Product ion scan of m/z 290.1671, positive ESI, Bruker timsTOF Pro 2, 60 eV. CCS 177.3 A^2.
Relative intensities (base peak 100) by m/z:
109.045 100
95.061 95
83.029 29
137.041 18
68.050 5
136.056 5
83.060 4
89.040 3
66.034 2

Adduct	[M+H]+
Formula	C16H20FN3O
Groups	amide, benzene ring, pyrazole, aryl fluoride
Smiles	CCCN(Cc1cnn(C)c1)C(=O)c1cc(C)cc(F)c1
